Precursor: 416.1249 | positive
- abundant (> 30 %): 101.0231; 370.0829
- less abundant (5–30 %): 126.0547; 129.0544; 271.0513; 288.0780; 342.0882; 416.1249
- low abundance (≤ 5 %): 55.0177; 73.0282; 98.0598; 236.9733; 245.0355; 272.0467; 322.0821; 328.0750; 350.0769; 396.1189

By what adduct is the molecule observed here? [M+H]+
Calc. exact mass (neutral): 415.1177
Which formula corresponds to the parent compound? C18H20F3N3O3S
Which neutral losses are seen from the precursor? C2H6O (ethanol) to 370.0829
Compound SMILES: CCOC(=O)CCC(=O)N1CCN(c2nc3c(C(F)(F)F)cccc3s2)CC1
Which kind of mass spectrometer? Orbitrap ID-X
CE: NCE 30
